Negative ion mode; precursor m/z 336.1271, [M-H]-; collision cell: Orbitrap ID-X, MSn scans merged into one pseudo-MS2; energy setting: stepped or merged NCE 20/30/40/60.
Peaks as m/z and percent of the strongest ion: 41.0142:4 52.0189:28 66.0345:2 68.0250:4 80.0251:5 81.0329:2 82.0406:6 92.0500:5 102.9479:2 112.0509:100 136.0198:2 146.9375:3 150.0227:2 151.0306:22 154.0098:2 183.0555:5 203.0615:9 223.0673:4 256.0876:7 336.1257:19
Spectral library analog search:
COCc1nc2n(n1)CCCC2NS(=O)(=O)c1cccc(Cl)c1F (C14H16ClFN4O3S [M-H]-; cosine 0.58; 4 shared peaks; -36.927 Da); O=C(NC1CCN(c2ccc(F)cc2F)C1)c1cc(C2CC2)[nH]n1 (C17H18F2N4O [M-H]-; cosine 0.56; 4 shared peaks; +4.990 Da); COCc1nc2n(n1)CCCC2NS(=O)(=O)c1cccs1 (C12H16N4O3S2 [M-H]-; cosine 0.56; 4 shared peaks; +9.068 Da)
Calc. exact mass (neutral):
337.1350
Composition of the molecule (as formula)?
C15H17F2N5O2
What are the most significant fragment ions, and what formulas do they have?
183.0555 C11H7N2O-, 112.0509 C4H6N3O-, 92.0500 C6H6N-, 82.0406 C3H4N3-, 80.0251 C3H2N3-, 68.0250 C2H2N3-, 52.0189 C3H2N-, 41.0142 CHN2-
Structure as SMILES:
COCc1cn(C2CCN(C(=O)Nc3c(F)cccc3F)C2)nn1
